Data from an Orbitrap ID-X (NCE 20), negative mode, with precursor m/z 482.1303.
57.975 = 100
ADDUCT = [M-H]-
FORMULA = C23H22FN5O4S
SMILES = c1cc(OC)ccc1NC(=O)C1CCN(C(=O)c2nnc(C(=O)Nc3ccc(F)cc3)s2)CC1
NAME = 1-{5-[(4-FLUOROPHENYL)CARBAMOYL]-1,3,4-THIADIAZOLE-2-CARBONYL}-N-(4-METHOXYPHENYL)PIPERIDINE-4-CARBOXAMIDE
